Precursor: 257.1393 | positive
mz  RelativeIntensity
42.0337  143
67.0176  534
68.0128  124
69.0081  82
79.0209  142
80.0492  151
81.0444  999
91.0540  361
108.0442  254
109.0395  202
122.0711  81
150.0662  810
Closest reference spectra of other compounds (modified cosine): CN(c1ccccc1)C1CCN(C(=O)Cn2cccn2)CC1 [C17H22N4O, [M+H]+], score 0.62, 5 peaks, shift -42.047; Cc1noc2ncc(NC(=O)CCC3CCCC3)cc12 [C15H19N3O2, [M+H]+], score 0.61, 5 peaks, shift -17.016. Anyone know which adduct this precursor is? [M+H]+. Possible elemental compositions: C14H24S2 (+0.3 ppm), C14H16N4O (-1.5 ppm), C6H18ClFN8 (-2.6 ppm); 8 CHNOPSFCl formulas within 5 ppm. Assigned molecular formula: C14H16N4O. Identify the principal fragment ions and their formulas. 150.0662 C7H8N3O+, 122.0711 C6H8N3+, 91.0540 C7H7+, 42.0337 C2H4N+. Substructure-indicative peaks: 91.0540 = benzyl/tropylium. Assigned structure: Cc1nc(N)nc(C)c1C(=O)NCc1ccccc1. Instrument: Orbitrap ID-X. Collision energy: 60% (normalized).
